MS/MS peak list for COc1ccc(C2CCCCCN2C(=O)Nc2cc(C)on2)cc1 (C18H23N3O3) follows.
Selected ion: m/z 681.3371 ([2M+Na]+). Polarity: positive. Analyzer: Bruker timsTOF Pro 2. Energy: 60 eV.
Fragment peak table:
147.0175 9
228.1365 39
253.1317 2
352.1643 100
CCS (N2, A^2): 273.6
